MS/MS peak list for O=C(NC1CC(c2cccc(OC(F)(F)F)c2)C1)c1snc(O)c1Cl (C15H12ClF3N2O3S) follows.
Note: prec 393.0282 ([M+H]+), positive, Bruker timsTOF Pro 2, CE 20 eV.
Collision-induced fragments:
  Ion m/z intensity assignment
  129.070     0.035    C10H9+
  135.962     0.207
  161.942     0.020
  178.968     0.168
  215.069     0.953 C11H10F3O+
  307.031     0.303
  393.029     1.000 C15H13ClF3N2O3S+
Collision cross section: 181.5
